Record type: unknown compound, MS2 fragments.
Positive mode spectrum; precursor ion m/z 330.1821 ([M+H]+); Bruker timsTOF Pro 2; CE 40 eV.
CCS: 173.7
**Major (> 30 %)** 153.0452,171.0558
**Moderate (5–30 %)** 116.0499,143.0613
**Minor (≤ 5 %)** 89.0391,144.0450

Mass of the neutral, [M+H]+ basis: 330.1821 - 1.0073 = 329.1748 Da
For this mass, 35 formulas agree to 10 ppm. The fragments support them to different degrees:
C9H25FN7O3P +2.3 ppm, 90%
C18H23N3O3 +2.7 ppm, 100%
C16H20FN7 -4.9 ppm, 39%
C12H24N7O2P +5.8 ppm, 14%
C23H23NO -9.5 ppm, 10%
Note: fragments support C18H23N3O3 best. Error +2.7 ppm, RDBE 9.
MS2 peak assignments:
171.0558 C10H7N2O+, loss of C8H17NO2
153.0452 C10H5N2+, loss of C8H19NO3
143.0613 C9H7N2+, loss of C9H17NO3
116.0499 C8H6N+, loss of C10H18N2O3
Assign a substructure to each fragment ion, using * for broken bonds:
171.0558 *C(=O)c1ccccc1-c1cn[nH]c1
143.0613 *c1ccccc1-c1cn[nH]c1
The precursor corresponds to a C18H23N3O3 species with structure n1cc(-c2ccccc2C(=O)N2CCOC(COC(C)C)C2)c[nH]1.
